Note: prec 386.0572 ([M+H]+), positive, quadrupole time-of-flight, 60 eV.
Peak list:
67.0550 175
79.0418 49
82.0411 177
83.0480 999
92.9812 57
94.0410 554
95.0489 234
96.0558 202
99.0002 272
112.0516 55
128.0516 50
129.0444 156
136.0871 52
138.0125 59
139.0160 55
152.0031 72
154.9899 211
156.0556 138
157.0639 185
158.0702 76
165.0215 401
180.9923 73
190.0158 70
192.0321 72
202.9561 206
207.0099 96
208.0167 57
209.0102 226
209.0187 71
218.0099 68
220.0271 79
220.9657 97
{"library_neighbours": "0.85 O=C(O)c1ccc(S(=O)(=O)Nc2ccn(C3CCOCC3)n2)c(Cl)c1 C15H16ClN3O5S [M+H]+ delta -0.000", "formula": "C15H16ClN3O5S", "fragments": "202.9561 C7H4ClO3S+, 154.9899 C7H4ClO2+, 96.0558 C4H6N3+, 95.0489 C6H7O+, 83.0480 C5H7O+", "smiles": "N(c1ccn(C2CCOCC2)n1)S(=O)(=O)c1ccc(C(=O)O)c(Cl)c1"}
